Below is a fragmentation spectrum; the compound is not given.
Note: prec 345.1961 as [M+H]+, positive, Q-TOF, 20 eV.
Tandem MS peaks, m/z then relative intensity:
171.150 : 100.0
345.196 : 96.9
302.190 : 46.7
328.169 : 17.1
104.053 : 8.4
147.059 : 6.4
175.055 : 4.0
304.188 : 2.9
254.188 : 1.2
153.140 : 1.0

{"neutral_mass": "344.1882", "precursor_ion": "C15H29N4O3S+", "fragments": "328.169 C15H26N3O3S+, 302.190 C14H28N3O2S+, 171.150 C9H19N2O+, 147.059 C5H11N2OS+, 104.053 C4H10NS+", "neutral_losses": "H3N (ammonia) to 328.169; CHNO (isocyanic acid) to 302.190", "formula": "C15H28N4O3S", "rdbe": "4", "groups": "amide; alcohol; tertiary amine; urea; thioether; piperazine", "name": "{1-[4-(2-hydroxycyclopentyl)piperazin-1-yl]-4-(methylsulfanyl)-1-oxobutan-2-yl}urea", "smiles": "CSCCC(NC(N)=O)C(=O)N1CCN(C2CCCC2O)CC1"}
